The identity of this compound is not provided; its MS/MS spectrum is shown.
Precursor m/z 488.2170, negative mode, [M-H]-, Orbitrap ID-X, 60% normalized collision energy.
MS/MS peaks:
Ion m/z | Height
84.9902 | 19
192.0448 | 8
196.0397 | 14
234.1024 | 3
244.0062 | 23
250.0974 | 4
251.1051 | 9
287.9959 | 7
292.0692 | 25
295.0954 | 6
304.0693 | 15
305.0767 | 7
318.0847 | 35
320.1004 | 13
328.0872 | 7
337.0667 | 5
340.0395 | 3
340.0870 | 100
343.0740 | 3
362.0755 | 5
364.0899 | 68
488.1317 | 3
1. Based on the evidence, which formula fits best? C26H30F3N3O3
2. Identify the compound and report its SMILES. CC1CC(n2c(Nc3ccc(OC(F)(F)F)cc3)nc3cc(CCC(=O)O)ccc32)CC(C)(C)C1
